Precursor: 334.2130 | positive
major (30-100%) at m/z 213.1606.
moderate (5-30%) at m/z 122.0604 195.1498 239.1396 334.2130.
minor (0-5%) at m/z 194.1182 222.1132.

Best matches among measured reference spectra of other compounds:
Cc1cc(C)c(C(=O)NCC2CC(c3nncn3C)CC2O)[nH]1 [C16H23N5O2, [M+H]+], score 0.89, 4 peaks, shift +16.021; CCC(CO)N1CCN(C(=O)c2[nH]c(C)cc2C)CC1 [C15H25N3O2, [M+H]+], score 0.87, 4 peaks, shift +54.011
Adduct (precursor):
[M+H]+
Exact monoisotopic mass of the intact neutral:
333.2052
Based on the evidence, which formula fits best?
C18H27N3O3
What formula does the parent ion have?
C18H28N3O3+
Known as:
(2R,3R)-2-{[1-(3,5-dimethyl-1H-pyrrole-2-carbonyl)piperidin-4-yl]methyl}oxolane-3-carboxamide
Candidate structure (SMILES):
Cc1cc(C)c(C(=O)N2CCC(CC3OCCC3C(N)=O)CC2)[nH]1
Which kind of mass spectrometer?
Bruker timsTOF Pro 2
Energy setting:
20 eV
Collision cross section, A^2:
174.8
